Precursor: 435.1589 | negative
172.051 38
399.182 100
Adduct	[M+Cl]-
Neutral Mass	400.1899
Formula	C24H24N4O2
Groups	amide; alcohol; benzene ring; pyridine; imidazole
Smiles	O=C(CCc1nc2ncccc2[nH]1)N(Cc1ccccc1)CC(O)c1ccccc1
Instrument	Orbitrap ID-X
Collision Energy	NCE 15
